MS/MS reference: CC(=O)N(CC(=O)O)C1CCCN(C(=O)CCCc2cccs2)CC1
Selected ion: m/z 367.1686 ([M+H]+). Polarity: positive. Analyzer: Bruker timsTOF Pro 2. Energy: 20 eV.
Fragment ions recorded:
major (above 30% of base peak):
215.1399, 250.1265, 325.1584, 367.1696
moderate (5-30%):
98.0969, 153.0376, 279.1521
minor (below 5%):
349.1578
